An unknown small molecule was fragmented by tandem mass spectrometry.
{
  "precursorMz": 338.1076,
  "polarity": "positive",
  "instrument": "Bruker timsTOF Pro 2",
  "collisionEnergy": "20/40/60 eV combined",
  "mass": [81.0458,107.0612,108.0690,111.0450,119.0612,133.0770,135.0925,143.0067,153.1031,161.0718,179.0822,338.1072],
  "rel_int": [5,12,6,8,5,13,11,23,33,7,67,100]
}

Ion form [M+H]+; neutral M computed as 338.1076 - 1.0073 = 337.1003.
Mass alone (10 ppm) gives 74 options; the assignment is C16H17ClFN3O2, error +2.9 ppm, RDBE 9.
The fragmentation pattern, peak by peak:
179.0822 C9H11N2O2+, loss of C7H7ClFN
143.0067 C7H5ClF+, loss of C9H13N3O2
111.0450 C6H7O2+, loss of C10H11ClFN3
Fragment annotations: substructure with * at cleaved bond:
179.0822 *C(=O)C1CCCOC1c1ncc[nH]1
143.0067 *Cc1c(F)cccc1Cl
111.0450 *C(=O)C1CCCOC1*
Pretty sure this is O=C(NCc1c(F)cccc1Cl)C1CCCOC1c1ncc[nH]1 - formula checks out as C16H17ClFN3O2.
